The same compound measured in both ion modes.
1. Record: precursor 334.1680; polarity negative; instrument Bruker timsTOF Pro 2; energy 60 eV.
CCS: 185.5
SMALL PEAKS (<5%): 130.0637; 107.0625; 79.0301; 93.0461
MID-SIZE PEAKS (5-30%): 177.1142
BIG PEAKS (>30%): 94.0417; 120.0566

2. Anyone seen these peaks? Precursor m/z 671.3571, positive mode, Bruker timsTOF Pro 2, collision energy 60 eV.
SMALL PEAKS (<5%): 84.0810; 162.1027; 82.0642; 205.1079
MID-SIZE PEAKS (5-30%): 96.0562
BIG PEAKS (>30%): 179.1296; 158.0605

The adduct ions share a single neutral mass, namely 335.1753 from 334.1680 as [M-H]-; 335.1749 from 671.3571 as [2M+H]+.
formula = C19H21N5O
fragments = from the [2M+H]+ precursor, 179.1296 C9H15N4+, 158.0605 C10H8NO+, 96.0562 C4H6N3+, 84.0810 C5H10N+
smiles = Cc1[nH]c2ccccc2c1C(=O)N1CCC(Nc2cccnn2)CC1
